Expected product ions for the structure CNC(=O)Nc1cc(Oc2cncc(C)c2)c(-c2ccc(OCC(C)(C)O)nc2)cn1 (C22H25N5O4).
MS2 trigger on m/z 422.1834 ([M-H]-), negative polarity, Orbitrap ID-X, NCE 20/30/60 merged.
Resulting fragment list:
strong (>30%): 292.0955 365.1604 [C20H21N4O3-]
medium (5-30%): 65.9983 133.0407 [C7H5N2O-] 172.0515 200.0462 422.1820 [C22H24N5O4-]
weak (<5%): 156.0566 157.0406 184.0513 198.0793 291.0876 [C16H11N4O2-]
